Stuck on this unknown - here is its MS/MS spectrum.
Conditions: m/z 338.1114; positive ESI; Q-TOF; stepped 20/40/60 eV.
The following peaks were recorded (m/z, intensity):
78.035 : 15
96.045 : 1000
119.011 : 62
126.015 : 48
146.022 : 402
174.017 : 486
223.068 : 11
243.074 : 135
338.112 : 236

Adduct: [M+H]+
Fragments: 243.074 C11H10F3N2O+, 174.017 C7H3F3NO+, 146.022 C6H3F3N+, 126.015 C6H2F2N+
Formula: C16H14F3N3O2
Rdbe: 10
Groups: amide, pyridine, pyrrolidine, trifluoromethyl
Smiles: O=C(c1ccncc1C(F)(F)F)N1CCC(Oc2ccncc2)C1
Name: 4-[(3R)-3-(pyridin-4-yloxy)pyrrolidine-1-carbonyl]-3-(trifluoromethyl)pyridine
